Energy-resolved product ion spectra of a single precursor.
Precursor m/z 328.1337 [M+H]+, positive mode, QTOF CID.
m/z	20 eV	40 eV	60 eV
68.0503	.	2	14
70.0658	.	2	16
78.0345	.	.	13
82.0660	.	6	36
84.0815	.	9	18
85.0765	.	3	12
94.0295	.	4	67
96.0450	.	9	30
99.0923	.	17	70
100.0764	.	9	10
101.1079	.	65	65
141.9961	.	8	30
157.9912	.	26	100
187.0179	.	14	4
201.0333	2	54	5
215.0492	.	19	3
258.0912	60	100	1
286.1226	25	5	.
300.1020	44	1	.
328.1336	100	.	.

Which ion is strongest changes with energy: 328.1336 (C14H22N3O4S+) at the low end, 157.9912 (C5H4NO3S+) at the high end.
{"fragments": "300.1020 C12H18N3O4S+; 286.1226 C12H20N3O3S+; 258.0912 C10H16N3O3S+; 215.0492 C8H11N2O3S+; 201.0333 C7H9N2O3S+; 157.9912 C5H4NO3S+; 141.9961 C5H4NO2S+; 101.1079 C5H13N2+", "formula": "C14H21N3O4S", "name": "1-{4-[(4-ethoxypyridin-3-yl)sulfonyl]-1,4-diazepan-1-yl}ethan-1-one", "smiles": "CCOc1ccncc1S(=O)(=O)N1CCCN(C(C)=O)CC1"}
